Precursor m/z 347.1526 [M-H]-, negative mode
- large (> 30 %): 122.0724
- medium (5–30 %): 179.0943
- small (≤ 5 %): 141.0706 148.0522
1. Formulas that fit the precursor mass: C12H22ClFN8O (+2.8 ppm), C20H20N4O2 (+3.6 ppm), C10H26FN4O6P (+7.1 ppm); 58 CHNOPSFCl formulas within 10 ppm
2. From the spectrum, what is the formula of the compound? C20H20N4O2
3. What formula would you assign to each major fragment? 179.0943 C8H11N4O-; 148.0522 C7H6N3O-; 141.0706 C11H9-; 122.0724 C6H8N3-
4. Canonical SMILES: O=C(Cc1cccc2ccccc12)NCC(=O)Nc1cc(C2CC2)n[nH]1
5. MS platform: Bruker timsTOF Pro 2
6. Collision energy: 60 eV
7. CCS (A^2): 192.9
